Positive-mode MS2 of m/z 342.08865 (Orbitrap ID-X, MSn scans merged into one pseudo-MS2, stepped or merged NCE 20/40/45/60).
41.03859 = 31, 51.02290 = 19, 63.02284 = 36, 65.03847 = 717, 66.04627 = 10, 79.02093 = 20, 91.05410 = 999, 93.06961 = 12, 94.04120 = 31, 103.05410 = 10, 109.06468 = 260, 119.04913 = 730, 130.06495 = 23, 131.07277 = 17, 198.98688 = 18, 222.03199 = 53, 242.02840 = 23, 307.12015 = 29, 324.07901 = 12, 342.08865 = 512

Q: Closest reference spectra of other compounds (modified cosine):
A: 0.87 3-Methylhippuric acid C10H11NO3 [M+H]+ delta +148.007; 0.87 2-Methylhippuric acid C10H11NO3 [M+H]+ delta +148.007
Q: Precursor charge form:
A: [M+H]+
Q: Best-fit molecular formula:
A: C19H16ClNO3
Q: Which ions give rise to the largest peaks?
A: 222.03199 C11H9ClNO2+, 119.04913 C8H7O+, 91.05410 C7H7+, 65.03847 C5H5+, 63.02284 C5H3+
Q: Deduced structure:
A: C(=O)(Nc1ccc(-c2ccc(CO)o2)c(Cl)c1)c1cccc(C)c1
